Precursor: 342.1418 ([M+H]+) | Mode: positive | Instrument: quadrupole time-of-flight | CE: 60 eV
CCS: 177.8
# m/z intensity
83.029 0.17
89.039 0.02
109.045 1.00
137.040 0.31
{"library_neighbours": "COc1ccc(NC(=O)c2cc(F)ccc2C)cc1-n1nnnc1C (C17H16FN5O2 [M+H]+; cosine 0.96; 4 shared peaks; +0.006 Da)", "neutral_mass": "341.1340", "candidate_formulas": "C19H17F2N3O (+1.6 ppm), C13H28ClN3OS2 (-5.0 ppm), C15H24N3O2PS (+5.4 ppm); 55 CHNOPSFCl formulas within 10 ppm", "formula": "C19H17F2N3O", "smiles": "Cc1cc(F)ccc1C(=O)NCCc1ccn(-c2ccc(F)cc2)n1", "name": "4-fluoro-N-{2-[1-(4-fluorophenyl)-1H-pyrazol-3-yl]ethyl}-2-methylbenzamide"}
